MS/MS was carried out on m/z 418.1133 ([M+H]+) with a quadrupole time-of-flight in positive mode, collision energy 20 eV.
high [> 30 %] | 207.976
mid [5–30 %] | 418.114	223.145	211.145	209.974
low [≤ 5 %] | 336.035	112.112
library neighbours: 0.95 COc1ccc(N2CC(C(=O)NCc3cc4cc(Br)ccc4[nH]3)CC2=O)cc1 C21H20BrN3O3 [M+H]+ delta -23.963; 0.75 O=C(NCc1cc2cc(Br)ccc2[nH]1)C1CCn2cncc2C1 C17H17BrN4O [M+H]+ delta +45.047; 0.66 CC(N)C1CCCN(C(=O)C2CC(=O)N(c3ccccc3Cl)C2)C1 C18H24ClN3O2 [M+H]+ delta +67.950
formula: C20H24BrN3O2
precursor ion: C20H25BrN3O2+
fragments: 223.145 C12H19N2O2+; 211.145 C11H19N2O2+; 207.976 C9H7BrN+
groups: amide; lactam; benzene ring; indole; aryl bromide
smiles: O=C(NCc1cc2cc(Br)ccc2[nH]1)C1CC(=O)N(C2CCCCC2)C1
